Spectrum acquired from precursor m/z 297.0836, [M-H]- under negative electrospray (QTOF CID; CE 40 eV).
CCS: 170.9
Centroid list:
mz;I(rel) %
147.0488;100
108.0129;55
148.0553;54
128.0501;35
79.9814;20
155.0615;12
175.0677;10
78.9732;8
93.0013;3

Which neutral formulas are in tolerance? C20H11FN2 (+0.8 ppm), C12H15FN4O2S (+3.0 ppm), C15H14N4OS (+6.9 ppm), C15H17F2O2P (-8.5 ppm), C9H16F6N2S (-9.9 ppm); 46 CHNOPSFCl formulas within 10 ppm. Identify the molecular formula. C12H15FN4O2S. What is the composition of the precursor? C12H14FN4O2S-. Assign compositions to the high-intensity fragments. 175.0677 C10H8FN2-; 155.0615 C10H7N2-; 108.0129 C2H6NO2S-; 79.9814 H2NO2S-; 78.9732 HNO2S-. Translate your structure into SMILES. CCS(=O)(=O)NCc1cn(-c2c(C)cccc2F)nn1.
